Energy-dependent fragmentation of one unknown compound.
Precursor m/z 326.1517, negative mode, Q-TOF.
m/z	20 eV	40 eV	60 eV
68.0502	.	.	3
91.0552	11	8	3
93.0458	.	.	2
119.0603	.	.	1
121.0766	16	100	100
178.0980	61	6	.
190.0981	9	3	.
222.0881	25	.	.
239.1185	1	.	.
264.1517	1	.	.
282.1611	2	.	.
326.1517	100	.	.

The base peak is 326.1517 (C18H20N3O3-) when the collision energy is low and 121.0766 (C7H9N2-) when it is high.
ADDUCT	[M-H]-
FORMULA	C18H21N3O3
SMILES	C1CCn2c(C(=O)N(CCc3ccccc3)CC(=O)O)cnc2C1
